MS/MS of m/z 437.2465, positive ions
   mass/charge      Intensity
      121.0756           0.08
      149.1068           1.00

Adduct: [M+H]+
Neutral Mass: 436.2387
Formula: C24H29FN6O
Groups: methoxy, tertiary amine, benzene ring, piperazine, pyrazole, pyrimidine, aryl fluoride
Smiles: C1CCc2c(nn(C)c2CN2CCN(c3ncnc(-c4ccc(OC)cc4)c3F)CC2)C1
Instrument: Orbitrap ID-X
Collision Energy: 60% (normalized)
